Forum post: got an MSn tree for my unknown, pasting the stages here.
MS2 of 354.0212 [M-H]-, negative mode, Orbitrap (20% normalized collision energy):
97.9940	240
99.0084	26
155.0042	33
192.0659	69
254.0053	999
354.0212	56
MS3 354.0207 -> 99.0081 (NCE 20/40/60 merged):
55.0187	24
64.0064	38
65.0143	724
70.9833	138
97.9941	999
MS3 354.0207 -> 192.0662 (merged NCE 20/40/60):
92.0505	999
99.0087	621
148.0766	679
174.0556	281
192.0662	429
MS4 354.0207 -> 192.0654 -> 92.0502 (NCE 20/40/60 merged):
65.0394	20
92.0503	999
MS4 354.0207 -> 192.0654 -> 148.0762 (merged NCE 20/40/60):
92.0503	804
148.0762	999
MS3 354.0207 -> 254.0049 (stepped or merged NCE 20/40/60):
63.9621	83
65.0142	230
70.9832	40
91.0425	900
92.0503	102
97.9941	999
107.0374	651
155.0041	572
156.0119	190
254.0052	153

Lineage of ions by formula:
C13H12N3O5S2- -(C9H9N3O2S2)-> C4H3O3-
C13H12N3O5S2- -(C3H2N2O2S2)-> C10H10NO3- -(C4H4O3)-> C6H6N-
C13H12N3O5S2- -(C3H2N2O2S2)-> C10H10NO3- -(CO2)-> C9H10NO-
C13H12N3O5S2- -(C4H4O3)-> C9H8N3O2S2-
formula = C13H13N3O5S2
smiles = O=C(O)CCC(=O)Nc1ccc(S(=O)(=O)Nc2nccs2)cc1
name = succinylsulfathiazole
